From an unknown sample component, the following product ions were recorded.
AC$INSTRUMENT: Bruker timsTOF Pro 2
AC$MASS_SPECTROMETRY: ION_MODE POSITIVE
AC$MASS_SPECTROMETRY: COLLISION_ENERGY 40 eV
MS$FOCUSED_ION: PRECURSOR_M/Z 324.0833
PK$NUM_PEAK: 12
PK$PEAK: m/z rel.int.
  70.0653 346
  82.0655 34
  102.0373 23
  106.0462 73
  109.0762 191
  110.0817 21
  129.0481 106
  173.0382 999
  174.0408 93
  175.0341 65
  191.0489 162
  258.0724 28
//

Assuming [M+H]+, what neutral mass results? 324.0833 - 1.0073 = 323.0760 Da.
10 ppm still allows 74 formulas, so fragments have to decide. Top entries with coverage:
C11H15F2N3O4S +2.8 ppm, 99%
C11H18FN3O3S2 -4.1 ppm, 99%
C9H17F3NO6P +4.5 ppm, 98%
Fragment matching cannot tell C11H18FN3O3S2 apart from C11H15F2N3O4S; the correct formula is C11H15F2N3O4S (+2.8 ppm, RDBE 5).
MS2 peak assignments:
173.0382 C6H9N2O2S+, loss of C5H7F2NO2
129.0481 C5H9N2S+, loss of C6H7F2NO4
109.0762 C6H9N2+, loss of C5H7F2NO4S
106.0462 C4H6F2N+, loss of C7H10N2O4S
70.0653 C4H8N+, loss of C7H8F2N2O4S; pyrrolinium (proline/pyrrolidine immonium)
ID: CC(C)c1nc(S(=O)(=O)N2CC(F)(F)CC2C(=O)O)c[nH]1  FORMULA: C11H15F2N3O4S
